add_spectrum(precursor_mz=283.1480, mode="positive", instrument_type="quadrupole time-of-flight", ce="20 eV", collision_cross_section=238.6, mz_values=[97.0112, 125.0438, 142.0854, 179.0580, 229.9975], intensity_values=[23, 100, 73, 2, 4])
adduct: [M+H]+
neutral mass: 282.1402
precursor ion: C14H23N2O2S+
formula: C14H22N2O2S
rdbe: 5
groups: amide, thiophene
name: N-({[(3-ethylthiophen-2-yl)methyl]carbamoyl}methyl)-2,2-dimethylpropanamide
smiles: CCc1ccsc1CNC(=O)CNC(=O)C(C)(C)C
